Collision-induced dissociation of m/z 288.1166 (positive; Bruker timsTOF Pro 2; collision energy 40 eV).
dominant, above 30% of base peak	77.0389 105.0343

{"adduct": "[M+H]+", "candidate_formulas": "C15H17N3OS (+0.3 ppm), C12H15F2N3O3 (+4.1 ppm), C7H16ClF2N7O (+7.1 ppm), C7H13F4N7O (-8.5 ppm); 29 CHNOPSFCl formulas within 10 ppm", "formula": "C15H17N3OS", "smiles": "Cc1cnc(N2CCN(C(=O)c3ccccc3)CC2)s1"}
